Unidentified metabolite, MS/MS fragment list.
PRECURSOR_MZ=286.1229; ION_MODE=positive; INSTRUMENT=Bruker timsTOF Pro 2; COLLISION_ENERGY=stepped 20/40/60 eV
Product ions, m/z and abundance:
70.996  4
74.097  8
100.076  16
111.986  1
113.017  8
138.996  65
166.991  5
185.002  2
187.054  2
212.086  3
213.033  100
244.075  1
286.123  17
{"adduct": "[M+H]+", "formula": "C12H19N3O3S", "smiles": "CCOC(=O)Cc1csc(NC(=O)N(C)C(C)C)n1", "name": "ethyl 2-(2-{[methyl(propan-2-yl)carbamoyl]amino}-1,3-thiazol-4-yl)acetate"}
